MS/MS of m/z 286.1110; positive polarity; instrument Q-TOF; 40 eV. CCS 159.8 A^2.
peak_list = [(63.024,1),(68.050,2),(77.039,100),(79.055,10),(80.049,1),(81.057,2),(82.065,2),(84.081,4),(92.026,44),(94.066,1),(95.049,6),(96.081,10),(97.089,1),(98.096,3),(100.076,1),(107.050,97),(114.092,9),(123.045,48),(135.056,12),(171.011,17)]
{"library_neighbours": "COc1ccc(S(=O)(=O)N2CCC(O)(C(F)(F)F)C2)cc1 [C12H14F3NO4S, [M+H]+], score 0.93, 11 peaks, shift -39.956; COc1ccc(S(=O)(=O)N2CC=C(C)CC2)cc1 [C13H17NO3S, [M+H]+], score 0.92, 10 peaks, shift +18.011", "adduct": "[M+H]+", "neutral_mass": "285.1035", "candidate_formulas": "C13H19NO4S (+0.9 ppm), C6H14ClF2N9 (+3.0 ppm), C14H15N5S (-3.8 ppm), C11H16FN5OS (-7.8 ppm); 28 CHNOPSFCl formulas within 10 ppm", "formula": "C13H19NO4S", "precursor_ion": "C13H20NO4S+", "smiles": "COc1ccc(S(=O)(=O)N2CC(C)C(CO)C2)cc1"}
